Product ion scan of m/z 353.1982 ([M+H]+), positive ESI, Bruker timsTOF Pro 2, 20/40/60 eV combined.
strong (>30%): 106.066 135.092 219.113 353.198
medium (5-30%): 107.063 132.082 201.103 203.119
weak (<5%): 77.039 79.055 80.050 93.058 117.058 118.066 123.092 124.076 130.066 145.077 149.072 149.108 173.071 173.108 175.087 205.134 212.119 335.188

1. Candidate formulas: C12H26ClFN8O (+2.0 ppm), C11H26FN8O2P (+2.5 ppm), C20H24N4O2 (+2.8 ppm); 39 CHNOPSFCl formulas within 10 ppm
2. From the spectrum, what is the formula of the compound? C20H24N4O2
3. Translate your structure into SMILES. CCN1C(=O)CCC(C(=O)NCc2ncccc2C)C1c1ccncc1
